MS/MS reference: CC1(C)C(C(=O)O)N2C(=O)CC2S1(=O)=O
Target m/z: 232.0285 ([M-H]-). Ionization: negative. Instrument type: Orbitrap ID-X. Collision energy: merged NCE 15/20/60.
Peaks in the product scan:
[41.003, 9]
[43.019, 27]
[44.998, 3]
[63.962, 87]
[90.986, 4]
[96.082, 11]
[140.072, 93]
[143.952, 4]
[160.038, 32]
[188.038, 100]
[232.028, 30]
